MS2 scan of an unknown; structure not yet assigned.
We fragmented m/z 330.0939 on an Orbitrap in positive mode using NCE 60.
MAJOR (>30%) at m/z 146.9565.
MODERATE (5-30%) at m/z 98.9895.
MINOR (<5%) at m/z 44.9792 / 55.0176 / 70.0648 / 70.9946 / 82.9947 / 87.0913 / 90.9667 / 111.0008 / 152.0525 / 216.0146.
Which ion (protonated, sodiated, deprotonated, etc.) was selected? [M+H]+. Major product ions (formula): 216.0146 C8H10NO2S2+; 146.9565 C4H3O2S2+; 82.9947 C4H3S+. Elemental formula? C13H19N3O3S2. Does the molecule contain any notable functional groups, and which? amide; secondary amine; sulfonamide; piperazine; pyrrolidine; thiophene. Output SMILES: O=C(C1CCCN1S(=O)(=O)c1cccs1)N1CCNCC1.
